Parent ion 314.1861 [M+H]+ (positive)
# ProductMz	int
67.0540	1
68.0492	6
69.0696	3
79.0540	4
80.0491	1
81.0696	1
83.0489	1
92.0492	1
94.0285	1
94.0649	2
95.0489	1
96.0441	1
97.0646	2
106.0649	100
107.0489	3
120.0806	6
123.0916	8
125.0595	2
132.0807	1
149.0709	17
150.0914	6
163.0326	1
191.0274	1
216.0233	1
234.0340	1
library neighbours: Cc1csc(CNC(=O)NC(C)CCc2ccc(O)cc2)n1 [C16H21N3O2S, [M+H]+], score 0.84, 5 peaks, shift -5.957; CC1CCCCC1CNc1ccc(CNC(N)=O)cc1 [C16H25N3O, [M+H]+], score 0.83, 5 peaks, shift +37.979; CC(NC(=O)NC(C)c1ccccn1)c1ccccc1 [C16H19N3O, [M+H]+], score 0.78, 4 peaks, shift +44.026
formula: C18H23N3O2
fragments: 150.0914 C9H12NO+, 149.0709 C8H9N2O+, 123.0916 C7H11N2+, 106.0649 C7H8N+, 68.0492 C4H6N+
smiles: O=C(CC1(n2cccc2)CCOCC1)NCCc1ccccn1
name: EiM08-39196
instrument: Orbitrap ID-X
collision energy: NCE 60
